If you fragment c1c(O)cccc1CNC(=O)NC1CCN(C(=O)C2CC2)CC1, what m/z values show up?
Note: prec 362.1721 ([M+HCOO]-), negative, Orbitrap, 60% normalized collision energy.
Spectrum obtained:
(122.0606, 100) C7H8NO-
(44.9977, 36)
(120.0449, 17) C7H6NO-
(148.0398, 12) C8H6NO2-
(41.9981, 11) CNO-
(84.0449, 9) C4H6NO-
(93.0340, 7) C6H5O-
(106.0419, 7)
(95.0497, 5) C6H7O-
(121.0289, 3)
(137.0714, 3) C7H9N2O-
